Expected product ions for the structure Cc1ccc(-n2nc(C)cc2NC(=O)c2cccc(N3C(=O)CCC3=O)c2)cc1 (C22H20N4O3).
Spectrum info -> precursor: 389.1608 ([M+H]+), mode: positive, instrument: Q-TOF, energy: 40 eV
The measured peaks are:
0-5%: [189.103]
5-30%: [132.045 174.056 389.161]
30-100%: [202.051]
Ion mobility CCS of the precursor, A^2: 194.8
